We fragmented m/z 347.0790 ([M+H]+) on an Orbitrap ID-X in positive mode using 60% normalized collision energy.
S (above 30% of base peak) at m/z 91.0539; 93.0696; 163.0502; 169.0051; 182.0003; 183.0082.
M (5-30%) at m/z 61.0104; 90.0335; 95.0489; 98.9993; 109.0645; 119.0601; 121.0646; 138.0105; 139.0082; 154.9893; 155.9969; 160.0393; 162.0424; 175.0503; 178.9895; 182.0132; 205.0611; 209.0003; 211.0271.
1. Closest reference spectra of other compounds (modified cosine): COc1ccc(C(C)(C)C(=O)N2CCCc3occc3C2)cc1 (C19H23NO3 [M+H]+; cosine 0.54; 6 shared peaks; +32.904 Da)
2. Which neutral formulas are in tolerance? C17H15ClN2O4 (-0.9 ppm), C16H7FN8O (-2.8 ppm), C18H10F4N2O (-3.5 ppm); 54 CHNOPSFCl formulas within 5 ppm
3. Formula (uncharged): C17H15ClN2O4
4. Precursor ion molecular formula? C17H16ClN2O4+
5. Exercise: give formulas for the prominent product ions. 211.0271 C9H8ClN2O2+; 182.0003 C8H5ClNO2+; 175.0503 C9H7N2O2+; 163.0502 C8H7N2O2+; 121.0646 C8H9O+; 119.0601 C7H7N2+; 93.0696 C7H9+; 91.0539 C7H7+
6. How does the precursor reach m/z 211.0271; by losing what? C8H8O2
7. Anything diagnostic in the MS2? 91.0539 = benzyl/tropylium
8. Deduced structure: Cc1ccc(OCC(=O)NN=Cc2cc3c(cc2Cl)OCO3)cc1
